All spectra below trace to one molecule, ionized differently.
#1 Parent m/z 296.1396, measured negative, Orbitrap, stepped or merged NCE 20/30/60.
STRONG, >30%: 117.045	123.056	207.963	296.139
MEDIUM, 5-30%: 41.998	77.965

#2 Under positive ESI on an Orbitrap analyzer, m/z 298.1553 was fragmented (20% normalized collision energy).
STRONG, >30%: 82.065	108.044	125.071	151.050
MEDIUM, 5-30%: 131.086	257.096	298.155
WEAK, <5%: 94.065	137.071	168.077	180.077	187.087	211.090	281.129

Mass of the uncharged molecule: 297.1469 from 296.1396 as [M-H]-; 297.1480 from 298.1553 as [M+H]+.
What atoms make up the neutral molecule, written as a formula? C17H19N3O2
Q: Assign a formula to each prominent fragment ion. from the [M-H]- precursor, 123.056 C6H7N2O-, 117.045 C7H5N2-, 41.998 CNO-
Assigned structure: Cn1cc(C(N)=O)cc1C(=O)NCC1CC1c1ccccc1
